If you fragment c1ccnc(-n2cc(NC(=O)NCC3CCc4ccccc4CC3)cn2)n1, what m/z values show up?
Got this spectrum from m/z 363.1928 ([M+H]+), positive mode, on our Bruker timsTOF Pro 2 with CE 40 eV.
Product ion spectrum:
0-5% | 106.040, 131.086, 132.056, 133.052, 161.046
5-30% | 108.056, 117.070, 135.067, 162.078
30-100% | 188.057
